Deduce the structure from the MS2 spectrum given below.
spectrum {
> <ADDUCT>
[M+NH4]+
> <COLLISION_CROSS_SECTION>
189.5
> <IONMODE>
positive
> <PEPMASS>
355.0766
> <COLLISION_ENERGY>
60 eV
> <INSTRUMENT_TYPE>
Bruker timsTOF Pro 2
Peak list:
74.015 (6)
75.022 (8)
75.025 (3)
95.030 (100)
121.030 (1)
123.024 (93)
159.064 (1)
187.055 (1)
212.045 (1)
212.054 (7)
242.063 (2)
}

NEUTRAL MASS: 337.0420
FRAGMENTS: 123.024 C7H4FO+, 95.030 C6H4F+, 75.022 C6H3+, 74.015 C6H2+
FORMULA: C15H12FNO5S
RDBE: 10
SMILES: CS(=O)(=O)c1cc(NC(=O)c2cccc(F)c2)cc(C(=O)O)c1
NAME: 3-(3-fluorobenzamido)-5-methanesulfonylbenzoic acid
